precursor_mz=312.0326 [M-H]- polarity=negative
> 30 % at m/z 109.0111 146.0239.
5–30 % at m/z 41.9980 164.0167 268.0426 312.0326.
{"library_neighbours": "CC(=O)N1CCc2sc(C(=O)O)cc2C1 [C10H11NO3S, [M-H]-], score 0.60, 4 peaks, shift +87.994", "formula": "C16H11NO4S", "fragments": "268.0426 C15H10NO2S-; 164.0167 C8H6NOS-; 146.0239 C8H4NO2-; 109.0111 C6H5S-; 41.9980 CNO-", "neutral_losses": "CO2 (carbon dioxide) to 268.0426", "smiles": "O=C(O)c1ccccc1SCN1C(=O)c2ccccc2C1=O", "name": "2-{[(1,3-dioxo-1,3-dihydro-2H-isoindol-2-yl)methyl]sulfanyl}benzoic acid", "instrument": "Orbitrap ID-X", "collision_energy": "stepped or merged NCE 15/20/60"}
